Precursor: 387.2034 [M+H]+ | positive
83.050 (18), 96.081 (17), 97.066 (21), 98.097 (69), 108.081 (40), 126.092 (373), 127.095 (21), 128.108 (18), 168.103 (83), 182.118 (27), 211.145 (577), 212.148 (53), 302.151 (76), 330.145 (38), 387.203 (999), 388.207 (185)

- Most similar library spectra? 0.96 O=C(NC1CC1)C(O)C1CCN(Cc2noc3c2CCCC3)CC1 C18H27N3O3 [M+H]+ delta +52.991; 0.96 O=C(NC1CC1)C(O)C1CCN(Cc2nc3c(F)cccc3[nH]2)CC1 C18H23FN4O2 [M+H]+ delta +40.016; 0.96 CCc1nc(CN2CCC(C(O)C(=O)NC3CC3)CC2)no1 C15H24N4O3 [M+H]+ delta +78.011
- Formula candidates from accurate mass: C21H22N8 (-1.6 ppm), C20H26N4O4 (+1.9 ppm), C17H33ClF2N2OS (-2.3 ppm), C15H32F2N4OS2 (-6.3 ppm), C12H27FN6O7 (+9.3 ppm); 78 CHNOPSFCl formulas within 10 ppm
- What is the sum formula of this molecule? C20H26N4O4
- Can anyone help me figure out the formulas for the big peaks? 330.145 C17H20N3O4+, 302.151 C16H20N3O3+, 211.145 C11H19N2O2+, 168.103 C9H14NO2+, 126.092 C7H12NO+, 108.081 C7H10N+, 98.097 C6H12N+
- Groups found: amide; lactam; alcohol; tertiary amine; benzene ring; piperidine
- Write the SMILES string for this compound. C1CC1NC(=O)C(O)C1CCN(CC(=O)N2CC(=O)Nc3ccccc32)CC1
- MS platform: Bruker timsTOF Pro 2
- Energy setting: 20/40/60 eV combined
- Collision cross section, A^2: 198.4
